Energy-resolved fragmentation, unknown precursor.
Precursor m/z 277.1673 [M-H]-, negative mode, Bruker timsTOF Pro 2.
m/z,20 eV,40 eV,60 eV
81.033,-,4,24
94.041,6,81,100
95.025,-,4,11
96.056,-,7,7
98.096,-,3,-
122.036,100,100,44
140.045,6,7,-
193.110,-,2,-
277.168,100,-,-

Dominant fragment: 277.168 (C14H21N4O2-) at low energy, 94.041 (C4H4N3-) at high energy.
Question: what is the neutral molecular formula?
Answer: C14H22N4O2
Question: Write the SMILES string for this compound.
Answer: O=C(CCc1nnc[nH]1)N1CC(C)(C)OC2CCCC21
